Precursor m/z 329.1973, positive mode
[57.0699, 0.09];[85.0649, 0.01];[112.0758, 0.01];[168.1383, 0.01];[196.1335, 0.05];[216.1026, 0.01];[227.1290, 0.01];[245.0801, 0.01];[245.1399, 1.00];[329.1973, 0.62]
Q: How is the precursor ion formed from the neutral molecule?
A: [M+H]+
Q: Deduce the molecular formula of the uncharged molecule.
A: C18H24N4O2
Q: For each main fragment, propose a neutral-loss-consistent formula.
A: 245.1399 C13H17N4O+, 196.1335 C11H18NO2+, 57.0699 C4H9+
Q: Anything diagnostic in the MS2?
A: 57.0699 = butyl cation
Q: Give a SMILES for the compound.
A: c1(C#N)cc(CNC(=O)C2CCCN(C(=O)C(C)CC)C2)ccn1
Q: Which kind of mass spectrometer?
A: Orbitrap ID-X
Q: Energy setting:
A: 15% (normalized)
